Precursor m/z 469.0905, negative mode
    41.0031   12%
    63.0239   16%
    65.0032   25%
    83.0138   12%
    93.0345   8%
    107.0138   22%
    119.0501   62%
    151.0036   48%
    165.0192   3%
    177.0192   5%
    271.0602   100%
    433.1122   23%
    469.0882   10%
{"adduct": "[M+Cl]-", "formula": "C21H22O10", "fragments": "271.0602 C15H11O5-; 151.0036 C7H3O4-; 119.0501 C8H7O-", "smiles": "O=C1CC(c2ccc(O)cc2)Oc2cc(OC3OC(CO)C(O)C(O)C3O)cc(O)c21", "name": "Prunin", "reported_from": "Prunus avium, Prunus davidiana, Prunus persica and others", "instrument": "Orbitrap ID-X, MSn scans merged into one pseudo-MS2", "collision_energy": "merged NCE 15/20/40/60"}
